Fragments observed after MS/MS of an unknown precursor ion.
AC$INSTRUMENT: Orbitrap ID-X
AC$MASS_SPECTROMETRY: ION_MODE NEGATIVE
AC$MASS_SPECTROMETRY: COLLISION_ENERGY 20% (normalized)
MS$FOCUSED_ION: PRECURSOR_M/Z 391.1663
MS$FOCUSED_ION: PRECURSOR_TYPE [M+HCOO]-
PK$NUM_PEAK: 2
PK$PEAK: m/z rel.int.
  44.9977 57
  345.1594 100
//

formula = C22H22N2O2
smiles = CC(=O)Nc1ccc(C)c(C(=O)NC(C)c2cccc3ccccc23)c1
name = PLpro inhibitor
